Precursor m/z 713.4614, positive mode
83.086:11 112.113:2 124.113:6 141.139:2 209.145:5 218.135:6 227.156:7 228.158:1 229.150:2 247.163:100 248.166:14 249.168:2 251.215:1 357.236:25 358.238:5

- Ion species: [2M+H]+
- Theoretical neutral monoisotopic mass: 356.2275
- What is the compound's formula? C19H30F2N2O2
- Fragmentation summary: 247.163 C12H21F2N2O+, 218.135 C11H18F2NO+, 209.145 C12H18FN2+, 124.113 C8H14N+, 83.086 C6H11+
- Number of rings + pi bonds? 5
- Give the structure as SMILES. CC(C(=O)N1CCC(C2(NC(=O)CC(C)(F)F)CC2)CC1)C1CCC1
- Instrument: Bruker timsTOF Pro 2
- Energy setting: 60 eV
- Collision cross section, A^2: 259.0
